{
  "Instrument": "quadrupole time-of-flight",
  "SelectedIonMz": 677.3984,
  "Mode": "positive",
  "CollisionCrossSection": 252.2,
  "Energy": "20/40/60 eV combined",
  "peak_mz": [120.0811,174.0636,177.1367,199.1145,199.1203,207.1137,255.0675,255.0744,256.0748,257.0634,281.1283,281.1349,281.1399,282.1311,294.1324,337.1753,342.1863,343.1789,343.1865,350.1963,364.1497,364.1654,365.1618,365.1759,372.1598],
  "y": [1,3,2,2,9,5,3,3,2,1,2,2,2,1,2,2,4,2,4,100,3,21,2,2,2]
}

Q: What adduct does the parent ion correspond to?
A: [2M+Na]+
Q: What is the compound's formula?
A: C18H25N5O
Q: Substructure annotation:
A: aniline nitrogen; urea; benzene ring; piperidine; pyrazole
Q: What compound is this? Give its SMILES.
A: CCc1cc(NC(=O)N2CCCC(Nc3ccccc3)C2)n(C)n1
Q: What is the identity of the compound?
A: N-(3-ethyl-1-methyl-1H-pyrazol-5-yl)-3-(phenylamino)piperidine-1-carboxamide
